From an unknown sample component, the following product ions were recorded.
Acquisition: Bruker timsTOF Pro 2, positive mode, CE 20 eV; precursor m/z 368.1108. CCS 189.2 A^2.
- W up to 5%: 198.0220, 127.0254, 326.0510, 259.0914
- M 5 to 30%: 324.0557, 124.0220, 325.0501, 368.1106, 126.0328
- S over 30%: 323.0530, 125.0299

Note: [M+H]+ assumed; M = 368.1108 - 1.0073 = 367.1035 Da.
Of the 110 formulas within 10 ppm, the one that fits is C16H21N3O3S2 (+3.0 ppm, RDBE 8).
Working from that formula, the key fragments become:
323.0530 C14H15N2O3S2+, loss of dimethylamine or ethylamine (C2H7N)
198.0220 C8H8NO3S+, loss of C8H14N2S
125.0299 C6H7NS+, loss of C10H15N2O3S
124.0220 C6H6NS+, loss of C10H16N2O3S
Substructures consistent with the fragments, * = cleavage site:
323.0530 *C(CNS(=O)(=O)c1ccc(C(=O)NC)cc1)c1cccs1
198.0220 *S(=O)(=O)c1ccc(C(=O)NC)cc1
Verdict: CNC(=O)c1ccc(S(=O)(=O)NCC(c2cccs2)N(C)C)cc1 (formula C16H21N3O3S2).
